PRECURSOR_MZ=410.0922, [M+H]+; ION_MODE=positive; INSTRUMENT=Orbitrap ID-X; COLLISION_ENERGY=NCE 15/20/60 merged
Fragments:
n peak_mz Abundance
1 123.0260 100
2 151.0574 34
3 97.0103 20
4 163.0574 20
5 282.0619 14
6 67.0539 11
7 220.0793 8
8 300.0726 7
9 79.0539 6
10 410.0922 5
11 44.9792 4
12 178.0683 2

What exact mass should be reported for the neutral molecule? 409.0840. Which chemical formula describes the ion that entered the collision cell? C19H24NO3S3+. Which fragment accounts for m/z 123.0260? C7H7S+. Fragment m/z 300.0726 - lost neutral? C6H6S. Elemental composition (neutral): C19H23NO3S3. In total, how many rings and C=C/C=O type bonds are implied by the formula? 9. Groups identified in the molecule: amide, thiophene. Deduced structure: c1ccsc1C1CCN(C(=O)C2(c3cccs3)CCCC2)CCS1(=O)=O.
